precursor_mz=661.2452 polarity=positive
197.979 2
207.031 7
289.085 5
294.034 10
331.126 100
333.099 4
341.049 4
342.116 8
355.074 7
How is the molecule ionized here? [2M+H]+. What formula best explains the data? C15H17F3N2O3. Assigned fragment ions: 331.126 C15H18F3N2O3+. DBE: 7. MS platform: Bruker timsTOF Pro 2. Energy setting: 40 eV. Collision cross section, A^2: 238.9.
